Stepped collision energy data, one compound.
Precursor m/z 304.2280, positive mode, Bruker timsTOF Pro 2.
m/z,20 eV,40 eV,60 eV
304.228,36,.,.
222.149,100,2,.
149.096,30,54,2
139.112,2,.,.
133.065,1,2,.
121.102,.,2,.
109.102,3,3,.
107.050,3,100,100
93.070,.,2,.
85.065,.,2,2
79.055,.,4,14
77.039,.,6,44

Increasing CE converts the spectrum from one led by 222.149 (C13H20NO2+) to one led by 107.050 (C7H7O+).
1. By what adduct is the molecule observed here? [M+H]+
2. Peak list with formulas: 222.149 C13H20NO2+, 149.096 C10H13O+, 107.050 C7H7O+, 79.055 C6H7+, 77.039 C6H5+
3. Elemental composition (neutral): C19H29NO2
4. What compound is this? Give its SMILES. CC(C)Oc1cccc(CNC2CCOC3(CCCC3)C2)c1
